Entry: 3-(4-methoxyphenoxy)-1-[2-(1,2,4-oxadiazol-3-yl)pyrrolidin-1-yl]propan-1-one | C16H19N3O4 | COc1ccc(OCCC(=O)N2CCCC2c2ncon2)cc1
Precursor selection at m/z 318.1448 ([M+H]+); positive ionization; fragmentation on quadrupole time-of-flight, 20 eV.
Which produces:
Mass	Height %
70.0653	26
137.0602	8
140.0824	100
179.0709	27
194.0928	31
318.1450	48
Ion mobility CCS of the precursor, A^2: 175.8
